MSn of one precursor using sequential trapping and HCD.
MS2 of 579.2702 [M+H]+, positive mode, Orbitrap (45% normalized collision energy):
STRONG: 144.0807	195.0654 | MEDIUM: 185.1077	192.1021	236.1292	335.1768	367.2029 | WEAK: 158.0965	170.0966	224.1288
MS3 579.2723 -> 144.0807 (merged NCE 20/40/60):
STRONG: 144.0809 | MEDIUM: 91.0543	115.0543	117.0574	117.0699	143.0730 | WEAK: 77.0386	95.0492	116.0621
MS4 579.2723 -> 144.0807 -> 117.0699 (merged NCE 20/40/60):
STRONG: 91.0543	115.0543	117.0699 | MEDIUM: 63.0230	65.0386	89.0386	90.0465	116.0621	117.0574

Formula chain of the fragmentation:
C32H39N2O8+ -(C22H29NO8)-> C10H10N+ -(CHN)-> C9H9+
Formula: C32H38N2O8
Np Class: Alkaloids; Tryptophan alkaloids
Smiles: COC(=O)C1C2CC3c4[nH]c5ccccc5c4CCN3CC2CC(OC(=O)c2cc(OC)c(OC)c(OC)c2)C1OC
Name: Deserpidine
Main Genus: Rauvolfia
